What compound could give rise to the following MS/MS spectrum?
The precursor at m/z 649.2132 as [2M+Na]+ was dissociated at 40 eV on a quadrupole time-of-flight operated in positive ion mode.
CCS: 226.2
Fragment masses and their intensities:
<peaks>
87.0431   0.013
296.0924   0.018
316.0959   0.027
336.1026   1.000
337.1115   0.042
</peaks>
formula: C15H17F2NO4
smiles: CC1(C(=O)O)CCN(C(=O)Cc2ccccc2OC(F)F)C1
